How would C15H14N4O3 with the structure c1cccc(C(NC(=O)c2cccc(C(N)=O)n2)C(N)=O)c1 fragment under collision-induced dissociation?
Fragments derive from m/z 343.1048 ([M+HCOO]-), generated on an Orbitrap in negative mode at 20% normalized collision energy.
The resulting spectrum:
41.9981 / 86 CNO-
44.9977 / 12
252.0773 / 9 C14H10N3O2-
254.0929 / 100 C14H12N3O2-
286.0827 / 4
297.0987 / 86 C15H13N4O3-
